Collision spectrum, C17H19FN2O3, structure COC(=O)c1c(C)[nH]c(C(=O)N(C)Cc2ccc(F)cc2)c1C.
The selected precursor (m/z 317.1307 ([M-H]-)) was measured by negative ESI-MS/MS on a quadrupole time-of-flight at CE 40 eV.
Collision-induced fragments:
[m/z 317.131, intensità 0.19 C17H18FN2O3-; m/z 258.118, intensità 0.20 C15H15FN2O-; m/z 229.090, intensità 0.08 C14H12FNO-; m/z 180.067, intensità 0.07 C9H10NO3-; m/z 179.059, intensità 0.09 C9H9NO3-; m/z 178.074, intensità 0.03 C9H10N2O2-; m/z 151.064, intensità 1.00 C8H9NO2-; m/z 150.079, intensità 0.06 C8H10N2O-; m/z 149.048, intensità 0.13 C8H7NO2-; m/z 137.049, intensità 0.07; m/z 121.054, intensità 0.24 C7H7NO-; m/z 120.046, intensità 0.02 C7H6NO-; m/z 93.059, intensità 0.12 C6H7N-; m/z 92.052, intensità 0.05]
Ion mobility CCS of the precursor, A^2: 178.2
